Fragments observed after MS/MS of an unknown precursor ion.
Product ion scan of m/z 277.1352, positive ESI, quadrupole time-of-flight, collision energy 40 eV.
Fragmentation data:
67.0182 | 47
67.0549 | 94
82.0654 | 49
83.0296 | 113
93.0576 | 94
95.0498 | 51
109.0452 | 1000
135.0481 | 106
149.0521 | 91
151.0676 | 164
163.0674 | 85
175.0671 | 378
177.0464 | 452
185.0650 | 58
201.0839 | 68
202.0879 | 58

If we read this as [M+H]+, the neutral should be 277.1352 - 1.0073 = 276.1279 Da.
How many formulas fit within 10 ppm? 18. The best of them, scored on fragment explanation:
C6H19F2N6O2P +1.5 ppm, 81%
C15H17FN2O2 +1.9 ppm, 100%
C10H18ClFN6 +5.0 ppm, 66%
C8H14F2N8O +7.5 ppm, 97%
Note: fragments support C15H17FN2O2 best. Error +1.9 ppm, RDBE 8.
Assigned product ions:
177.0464 C9H6FN2O+, loss of C6H12O
175.0671 C10H8FN2+, loss of C5H10O2
163.0674 C9H8FN2+, loss of C6H10O2
151.0676 C8H8FN2+, loss of C7H10O2
149.0521 C8H6FN2+, loss of C7H12O2
109.0452 C7H6F+, loss of C8H12N2O2; fluorobenzyl
67.0549 C5H7+, loss of C10H11FN2O2
The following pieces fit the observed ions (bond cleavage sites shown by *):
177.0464 *c1nc(-c2cc(C)cc(F)c2)no1
109.0452 *c1cc(C)cc(F)c1
67.0549 *CC1(C*)CC1
Correct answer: COCC1(Cc2nc(-c3cc(C)cc(F)c3)no2)CC1 with formula C15H17FN2O2
